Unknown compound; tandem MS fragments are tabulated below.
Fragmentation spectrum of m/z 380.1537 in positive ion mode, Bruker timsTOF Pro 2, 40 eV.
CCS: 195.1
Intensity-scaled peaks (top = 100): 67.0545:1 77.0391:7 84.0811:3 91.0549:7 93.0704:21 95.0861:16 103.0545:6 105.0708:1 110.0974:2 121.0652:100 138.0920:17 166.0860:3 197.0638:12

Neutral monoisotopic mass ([M+H]+): 380.1537 - 1.0073 = 379.1464 Da
Taking C19H25NO5S from the 94 candidates at 10 ppm (+2.8 ppm error, RDBE 8).
Assign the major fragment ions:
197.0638 C10H13O2S+, loss of C9H13NO3
138.0920 C8H12NO+, loss of C11H14O4S
121.0652 C8H9O+, loss of C11H17NO4S
95.0861 C7H11+, loss of C12H15NO5S
93.0704 C7H9+, loss of C12H17NO5S
Bond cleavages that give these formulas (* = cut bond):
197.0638 *C(C)c1ccc(S(=O)(=O)CC)cc1
138.0920 *NC(=O)C1(*)CC2(CCC2)C1
95.0861 *C1(*)CC2(CCC2)C1
93.0704 *C1(*)CC2(CCC2)C1
Identified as CCS(=O)(=O)c1ccc(C(C)NC(=O)C2(C(=O)O)CC3(CCC3)C2)cc1 (molecular formula C19H25NO5S).
